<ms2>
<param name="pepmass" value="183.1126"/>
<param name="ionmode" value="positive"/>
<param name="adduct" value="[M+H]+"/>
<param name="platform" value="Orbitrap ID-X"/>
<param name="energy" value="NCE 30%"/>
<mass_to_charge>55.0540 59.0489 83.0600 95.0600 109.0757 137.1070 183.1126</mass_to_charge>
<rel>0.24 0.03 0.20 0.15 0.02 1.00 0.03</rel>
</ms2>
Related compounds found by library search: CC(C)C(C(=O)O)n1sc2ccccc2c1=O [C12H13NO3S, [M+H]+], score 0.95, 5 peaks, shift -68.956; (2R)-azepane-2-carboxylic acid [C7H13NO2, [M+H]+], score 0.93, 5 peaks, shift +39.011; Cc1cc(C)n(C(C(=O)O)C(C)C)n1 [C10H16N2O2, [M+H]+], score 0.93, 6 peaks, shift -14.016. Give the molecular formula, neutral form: C9H14N2O2. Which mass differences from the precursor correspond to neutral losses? CH2O2 (formic acid (or H2O + CO)) to 137.1070. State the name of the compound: 3-methyl-2-(4-methyl-1H-pyrazol-1-yl)butanoic acid. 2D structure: Cc1cnn(C(C(=O)O)C(C)C)c1.
